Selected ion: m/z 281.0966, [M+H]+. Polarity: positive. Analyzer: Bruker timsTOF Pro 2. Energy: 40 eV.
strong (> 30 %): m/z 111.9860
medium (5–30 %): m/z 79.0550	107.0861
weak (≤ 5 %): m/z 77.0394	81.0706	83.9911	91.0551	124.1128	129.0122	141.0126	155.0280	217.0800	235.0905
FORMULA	C13H16N2O3S
SMILES	O=C(O)C1CC2CCCCC2N1C(=O)c1cscn1
